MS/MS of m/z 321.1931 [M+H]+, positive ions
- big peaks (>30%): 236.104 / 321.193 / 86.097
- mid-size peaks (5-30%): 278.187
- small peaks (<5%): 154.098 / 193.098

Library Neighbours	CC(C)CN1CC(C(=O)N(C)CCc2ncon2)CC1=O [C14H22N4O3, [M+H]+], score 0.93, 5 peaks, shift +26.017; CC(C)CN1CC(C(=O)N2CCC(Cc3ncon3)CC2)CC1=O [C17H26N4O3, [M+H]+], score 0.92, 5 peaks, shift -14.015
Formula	C16H24N4O3
Neutral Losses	CHNO (isocyanic acid) to 278.187
Rdbe	7
Smiles	CC(C)CN1CC(C(=O)N2CCCC(c3ncon3)C2)CC1=O
Instrument	Bruker timsTOF Pro 2
Collision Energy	20 eV
Ccs	175.2
